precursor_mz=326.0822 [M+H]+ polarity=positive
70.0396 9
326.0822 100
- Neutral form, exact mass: 325.0749
- Formula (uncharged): C15H17Cl2N3O
- Chemotaxonomic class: Phenylpropanoids and polyketides > Cinnamyl alcohols
- Top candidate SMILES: CC(C)(C)C(O)C(=Cc1ccc(Cl)cc1Cl)n1cncn1
- What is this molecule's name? Diniconazole
- Which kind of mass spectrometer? Orbitrap ID-X
- Collision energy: NCE 15
